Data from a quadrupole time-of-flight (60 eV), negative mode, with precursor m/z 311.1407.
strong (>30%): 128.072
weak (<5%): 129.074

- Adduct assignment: [M-H]-
- Formulas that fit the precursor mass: C13H23F3N2OS (-1.1 ppm), C12H26Cl2N4O (-1.3 ppm), C18H20N2O3 (+1.9 ppm); 37 CHNOPSFCl formulas within 10 ppm
- MolecularFormula: C18H20N2O3
- Which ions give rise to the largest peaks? 128.072 C6H10NO2-
- Interpret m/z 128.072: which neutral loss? C12H9NO
- Compute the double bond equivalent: 10
- Give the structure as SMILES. O=C(O)C1CCCN(C(=O)NCc2ccc3ccccc3c2)C1
- What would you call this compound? (3R)-1-{[(naphthalen-2-yl)methyl]carbamoyl}piperidine-3-carboxylic acid
